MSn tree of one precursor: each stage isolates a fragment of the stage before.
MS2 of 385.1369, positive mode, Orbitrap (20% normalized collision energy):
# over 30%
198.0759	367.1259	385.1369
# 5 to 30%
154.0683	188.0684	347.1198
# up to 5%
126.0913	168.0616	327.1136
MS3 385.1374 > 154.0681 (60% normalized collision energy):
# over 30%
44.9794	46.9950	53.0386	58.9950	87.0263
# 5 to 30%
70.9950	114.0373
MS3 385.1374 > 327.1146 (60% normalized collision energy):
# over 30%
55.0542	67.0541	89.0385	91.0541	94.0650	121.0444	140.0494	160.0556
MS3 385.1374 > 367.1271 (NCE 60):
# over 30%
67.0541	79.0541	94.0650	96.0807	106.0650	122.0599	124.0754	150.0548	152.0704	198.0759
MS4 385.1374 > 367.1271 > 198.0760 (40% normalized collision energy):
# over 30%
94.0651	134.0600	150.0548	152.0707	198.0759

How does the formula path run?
C18H20F3N2O4+ -(H2O)-> C18H18F3N2O3+
Question: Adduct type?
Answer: [M+H]+
Question: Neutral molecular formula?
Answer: C18H19F3N2O4
Question: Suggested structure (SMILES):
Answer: O=C(NCC(O)(c1ccccc1)C(F)(F)F)c1coc(C2CCOCC2)n1
